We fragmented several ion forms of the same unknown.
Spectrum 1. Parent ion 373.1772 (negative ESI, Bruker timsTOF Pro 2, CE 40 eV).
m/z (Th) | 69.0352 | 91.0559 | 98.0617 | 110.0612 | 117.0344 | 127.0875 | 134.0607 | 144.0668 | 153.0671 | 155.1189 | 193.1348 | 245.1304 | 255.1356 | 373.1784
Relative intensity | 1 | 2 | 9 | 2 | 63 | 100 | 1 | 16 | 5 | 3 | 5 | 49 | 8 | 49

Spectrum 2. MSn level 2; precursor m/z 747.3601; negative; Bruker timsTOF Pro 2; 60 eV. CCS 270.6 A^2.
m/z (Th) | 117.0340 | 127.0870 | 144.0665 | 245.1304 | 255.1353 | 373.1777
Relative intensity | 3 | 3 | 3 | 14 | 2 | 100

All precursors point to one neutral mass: 374.1845 from 373.1772 as [M-H]-, 374.1837 from 747.3601 as [2M-H]-.
Q: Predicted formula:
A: C20H26N2O5
Q: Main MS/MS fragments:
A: from the [2M-H]- precursor, 373.1777 C20H25N2O5-; 245.1304 C14H17N2O2-
Q: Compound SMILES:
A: O=C(Cc1ccccc1)N1CCCC(C(=O)N2CCC(O)(C(=O)O)CC2)C1
